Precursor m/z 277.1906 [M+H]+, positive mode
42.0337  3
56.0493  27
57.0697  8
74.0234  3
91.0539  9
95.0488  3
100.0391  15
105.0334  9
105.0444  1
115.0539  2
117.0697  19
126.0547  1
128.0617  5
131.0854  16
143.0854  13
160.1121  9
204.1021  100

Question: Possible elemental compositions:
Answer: C11H25ClN6 (+1.5 ppm), C16H24N2O2 (-1.6 ppm), C9H21FN8O (+3.9 ppm); 4 CHNOPSFCl formulas within 5 ppm
Question: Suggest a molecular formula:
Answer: C16H24N2O2
Question: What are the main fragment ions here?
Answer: 204.1021 C12H14NO2+; 160.1121 C11H14N+; 143.0854 C11H11+; 131.0854 C10H11+; 117.0697 C9H9+; 100.0391 C4H6NO2+; 91.0539 C7H7+; 56.0493 C3H6N+
Question: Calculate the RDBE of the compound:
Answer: 6
Question: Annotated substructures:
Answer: primary amine; carbamate; benzene ring; piperidine
Question: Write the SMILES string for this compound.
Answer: CC(C)(C)OC(=O)N1CCC(N)(c2ccccc2)CC1
Question: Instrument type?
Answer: Orbitrap ID-X
Question: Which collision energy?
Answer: NCE 20/30/60 merged
